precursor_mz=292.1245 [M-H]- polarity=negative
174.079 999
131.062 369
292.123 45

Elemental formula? C13H19N5OS. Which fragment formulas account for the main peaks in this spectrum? 174.079 C8H8N5-. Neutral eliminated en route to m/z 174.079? C5H10OS. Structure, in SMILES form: CSCC(CCO)Nc1nnnn1-c1ccc(C)cc1. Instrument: Bruker timsTOF Pro 2. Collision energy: stepped 20/40/60 eV. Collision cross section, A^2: 170.2.
